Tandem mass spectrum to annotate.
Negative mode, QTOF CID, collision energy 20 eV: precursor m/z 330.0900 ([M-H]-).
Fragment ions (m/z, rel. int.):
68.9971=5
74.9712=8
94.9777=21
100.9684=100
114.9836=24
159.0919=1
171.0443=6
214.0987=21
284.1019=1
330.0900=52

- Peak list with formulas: 214.0987 C12H12N3O-; 114.9836 C2H2F3S-; 100.9684 CF3S-; 94.9777 C2HF2S-; 74.9712 C2FS-
- Best-fit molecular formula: C14H16F3N3OS
- Which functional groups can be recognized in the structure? amide, thioether, benzene ring, imidazole, trifluoromethyl
- What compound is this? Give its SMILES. CC(C)n1c(CNC(=O)CSC(F)(F)F)nc2ccccc21
